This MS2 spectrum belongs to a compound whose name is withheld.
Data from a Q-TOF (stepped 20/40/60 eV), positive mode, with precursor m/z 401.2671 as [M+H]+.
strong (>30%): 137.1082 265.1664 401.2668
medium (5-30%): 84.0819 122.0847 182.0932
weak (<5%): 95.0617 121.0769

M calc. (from [M+H]+): 401.2671 - 1.0073 = 400.2598 Da
Elemental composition C21H32N6O2 (+2.9 ppm, RDBE 9), picked from 45 formulas within 10 ppm.
Observed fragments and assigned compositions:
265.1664 C13H21N4O2+, loss of C8H12N2
182.0932 C8H12N3O2+, loss of C13H21N3
137.1082 C8H13N2+, loss of C13H20N4O2
122.0847 C7H10N2+, loss of C14H23N4O2
95.0617 C5H7N2+, loss of C16H26N4O2
84.0819 C5H10N+, loss of C16H23N5O2; tetrahydropyridinium (piperidine type)
Explained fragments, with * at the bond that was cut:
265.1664 *N1CCCC(n2ncc(N3CCOCC3)cc2=O)C1
182.0932 *n1ncc(N2CCOCC2)cc1=O
137.1082 *Cc1c[nH]nc1C(C)(C)C
122.0847 *c1c[nH]nc1C(C)(C)C
These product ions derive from CC(C)(C)c1n[nH]cc1CN1CCCC(n2ncc(N3CCOCC3)cc2=O)C1, molecular formula C21H32N6O2.
